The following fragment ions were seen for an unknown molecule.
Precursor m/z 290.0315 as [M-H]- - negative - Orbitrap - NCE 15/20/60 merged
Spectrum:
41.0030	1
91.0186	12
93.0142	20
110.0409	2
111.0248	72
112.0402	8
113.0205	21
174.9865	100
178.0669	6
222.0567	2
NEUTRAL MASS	291.0377
PRECURSOR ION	C11H10F2NO4S-
FRAGMENTS	113.0205 C6H3F2-; 112.0402 C5H6NO2-; 93.0142 C6H2F-
FORMULA	C11H11F2NO4S
RDBE	6
GROUPS	carboxylic acid, sulfonamide, benzene ring, pyrrolidine, aryl fluoride
SMILES	O=C(O)C1CCCN1S(=O)(=O)c1c(F)cccc1F
